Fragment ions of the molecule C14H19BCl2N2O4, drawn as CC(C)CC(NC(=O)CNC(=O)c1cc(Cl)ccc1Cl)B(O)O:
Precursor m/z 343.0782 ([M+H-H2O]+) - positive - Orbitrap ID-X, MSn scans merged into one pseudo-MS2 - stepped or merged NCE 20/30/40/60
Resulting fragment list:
# MZ	rel. int.
43.0541	0.09
71.0853	0.78
74.0150	0.13
86.9631	0.11
108.9838	0.51
115.0923	0.34
162.9710	0.11
172.9554	1.00
172.9667	0.41
201.9820	0.15
228.9928	0.40
343.0782	0.28
